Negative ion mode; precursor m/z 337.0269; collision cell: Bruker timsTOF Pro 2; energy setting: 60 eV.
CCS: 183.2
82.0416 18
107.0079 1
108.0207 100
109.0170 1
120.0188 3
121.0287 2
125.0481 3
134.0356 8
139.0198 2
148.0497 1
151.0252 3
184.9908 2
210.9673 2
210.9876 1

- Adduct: [M-H]-
- Formulas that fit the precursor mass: C14H12Cl2N4O2 (+1.3 ppm), C10H20Cl2O6S (-4.7 ppm), C9H12ClFN6O3S (-6.6 ppm), C13H3FN8O3 (+8.8 ppm), C9H10Cl2F2N8 (-9.4 ppm); 130 CHNOPSFCl formulas within 10 ppm
- What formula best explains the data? C14H12Cl2N4O2
- Calc. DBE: 10
- Annotation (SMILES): NC(=O)c1cc(NC(=O)C2CC2c2cc(Cl)cc(Cl)c2)[nH]n1
- Library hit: 5-[2-(3,5-dichlorophenyl)cyclopropaneamido]-1H-pyrazole-3-carboxamide
